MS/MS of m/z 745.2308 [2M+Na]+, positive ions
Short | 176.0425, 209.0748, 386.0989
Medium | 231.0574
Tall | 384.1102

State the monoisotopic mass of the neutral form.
361.1209
Molecular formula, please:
C16H19N5O3S
functional_groups:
amide; tertiary amine; pyrrolidine; thiophene
SMILES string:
NC(=O)c1csc(CN2CCCC2c2nc(C(=O)NC3CC3)no2)c1
Instrument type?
Bruker timsTOF Pro 2
CE:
40 eV
Collision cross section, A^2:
260.1
